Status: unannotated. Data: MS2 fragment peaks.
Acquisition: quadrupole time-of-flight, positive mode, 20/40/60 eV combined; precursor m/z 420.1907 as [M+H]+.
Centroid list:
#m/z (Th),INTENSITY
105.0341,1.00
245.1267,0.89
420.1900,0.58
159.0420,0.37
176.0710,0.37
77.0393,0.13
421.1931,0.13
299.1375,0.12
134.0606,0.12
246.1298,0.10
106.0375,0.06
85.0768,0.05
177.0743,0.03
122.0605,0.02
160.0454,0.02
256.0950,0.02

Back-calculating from [M+H]+, 420.1907 - 1.0073 yields a neutral mass of 419.1834 Da.
126 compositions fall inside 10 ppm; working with C22H24F3N3O2 (+3.2 ppm; RDBE 11).
Fragment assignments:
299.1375 C15H18F3N2O+, loss of C7H7NO
245.1267 C12H16F3N2+, loss of C10H9NO2
176.0710 C10H10NO2+, loss of C12H15F3N2
159.0420 C8H6F3+, loss of C14H19N3O2
134.0606 C8H8NO+, loss of C14H17F3N2O
85.0768 C4H9N2+, loss of C18H16F3NO2
Substructures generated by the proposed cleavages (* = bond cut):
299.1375 *CCC(=O)N1CCN(Cc2cccc(C(F)(F)F)c2)CC1
245.1267 *N1CCN(Cc2cccc(C(F)(F)F)c2)CC1
176.0710 *C(=O)CCNC(=O)c1ccccc1
159.0420 *Cc1cccc(C(F)(F)F)c1
Solution: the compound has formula C22H24F3N3O2 and SMILES c1ccc(C(F)(F)F)cc1CN1CCN(C(=O)CCNC(=O)c2ccccc2)CC1.
